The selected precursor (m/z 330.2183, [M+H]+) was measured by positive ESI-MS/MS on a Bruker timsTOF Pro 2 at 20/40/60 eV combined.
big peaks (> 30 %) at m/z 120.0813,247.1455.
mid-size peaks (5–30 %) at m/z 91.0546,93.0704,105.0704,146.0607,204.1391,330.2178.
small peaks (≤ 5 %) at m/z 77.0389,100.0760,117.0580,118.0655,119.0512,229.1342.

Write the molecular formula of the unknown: C19H27N3O2. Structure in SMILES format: C(O)C1CCCN1Cc1ccccc1CNC(=O)NC1CC=CC1.
